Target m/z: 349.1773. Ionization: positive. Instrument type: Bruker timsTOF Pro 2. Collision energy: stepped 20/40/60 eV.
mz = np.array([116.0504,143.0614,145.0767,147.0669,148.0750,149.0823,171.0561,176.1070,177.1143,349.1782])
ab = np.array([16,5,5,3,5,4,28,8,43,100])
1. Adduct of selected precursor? [M+H]+
2. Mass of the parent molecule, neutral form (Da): 348.1699
3. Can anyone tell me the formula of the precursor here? C19H21N6O+
4. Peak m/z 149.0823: C7H9N4+
5. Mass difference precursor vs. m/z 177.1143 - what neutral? C10H8N2O
6. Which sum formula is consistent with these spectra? C19H20N6O
7. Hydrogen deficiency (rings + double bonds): 13
8. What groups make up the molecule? amide, benzene ring, imidazole
9. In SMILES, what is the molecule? CCNc1cc2c(nn1)CCN(C(=O)c1cncn1-c1ccccc1)C2
10. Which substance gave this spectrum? N-ethyl-6-(1-phenyl-1H-imidazole-5-carbonyl)-5H,6H,7H,8H-pyrido[4,3-c]pyridazin-3-amine
